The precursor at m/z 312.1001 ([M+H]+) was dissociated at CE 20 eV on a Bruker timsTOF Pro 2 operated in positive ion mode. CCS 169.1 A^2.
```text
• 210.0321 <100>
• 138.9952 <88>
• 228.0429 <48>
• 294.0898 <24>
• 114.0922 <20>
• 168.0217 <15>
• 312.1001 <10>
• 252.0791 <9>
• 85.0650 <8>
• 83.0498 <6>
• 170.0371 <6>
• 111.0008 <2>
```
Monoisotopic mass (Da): 311.0924
Formulas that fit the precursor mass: C15H18ClNO4 (+1.2 ppm), C11H11F2N7O2 (-4.5 ppm), C10H18ClF4NO3 (+5.4 ppm), C6H17ClF3N7S (+6.9 ppm), C11H14ClN7O2 (+9.9 ppm); 51 CHNOPSFCl formulas within 10 ppm
What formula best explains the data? C15H18ClNO4
Neutral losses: H2O (water) to 294.0898, C2H4O2 (acetic acid) to 252.0791
Unsaturation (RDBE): 7
Which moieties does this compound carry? carboxylic acid; amide; benzene ring; aryl chloride
Structure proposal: O=C(O)CCN(C(=O)c1cccc(Cl)c1)C1CCOCC1
